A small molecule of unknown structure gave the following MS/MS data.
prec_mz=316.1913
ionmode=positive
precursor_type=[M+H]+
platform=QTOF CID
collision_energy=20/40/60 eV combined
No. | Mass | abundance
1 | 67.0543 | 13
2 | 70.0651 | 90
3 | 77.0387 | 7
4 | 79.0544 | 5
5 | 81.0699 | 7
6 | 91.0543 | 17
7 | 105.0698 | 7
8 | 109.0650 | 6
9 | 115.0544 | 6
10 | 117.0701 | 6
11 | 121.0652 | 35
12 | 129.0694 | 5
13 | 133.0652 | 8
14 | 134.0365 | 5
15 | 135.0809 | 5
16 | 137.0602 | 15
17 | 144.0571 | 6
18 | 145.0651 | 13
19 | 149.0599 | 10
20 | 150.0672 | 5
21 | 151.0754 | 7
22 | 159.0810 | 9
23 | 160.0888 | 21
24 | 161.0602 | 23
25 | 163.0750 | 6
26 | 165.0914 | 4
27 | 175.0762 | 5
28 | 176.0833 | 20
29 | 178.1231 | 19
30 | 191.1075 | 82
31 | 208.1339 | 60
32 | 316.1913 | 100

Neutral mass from [M+H]+: 316.1913 - 1.0073 = 315.1840 Da.
We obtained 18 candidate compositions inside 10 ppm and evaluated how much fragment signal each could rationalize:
C12H25N7OS -0.3 ppm, 93%
C19H25NO3 +1.8 ppm, 100%
C14H26ClN5O +4.6 ppm, 90%
C13H26N5O2P +5.1 ppm, 89%
C12H22FN7O2 +6.7 ppm, 89%
Fragment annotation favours C19H25NO3, with a +1.8 ppm error and RDBE of 8.
Observed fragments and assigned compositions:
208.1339 C12H18NO2+, loss of C7H8O
191.1075 C12H15O2+, loss of C7H11NO
178.1231 C11H16NO+, loss of C8H10O2
176.0833 C11H12O2+, loss of C8H14NO
161.0602 C10H9O2+, loss of C9H17NO
160.0888 C11H12O+, loss of C8H14NO2
121.0652 C8H9O+, loss of C11H17NO2
91.0543 C7H7+, loss of C12H19NO3; benzyl/tropylium
70.0651 C4H8N+, loss of C15H18O3; pyrrolinium (proline/pyrrolidine immonium)
The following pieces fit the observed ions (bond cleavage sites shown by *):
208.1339 *N1CCCC1c1cc(OC)ccc1OC
191.1075 *CCCC(*)c1cc(OC)ccc1OC
178.1231 *C1CCCN1C(=O)CC1C=CCC1
176.0833 *CCC(*)c1cc(OC)ccc1OC
This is 2-(cyclopent-2-en-1-yl)-1-[2-(2,5-dimethoxyphenyl)pyrrolidin-1-yl]ethan-1-one (C19H25NO3): O=C(CC1C=CCC1)N1CCCC1c1cc(OC)ccc1OC
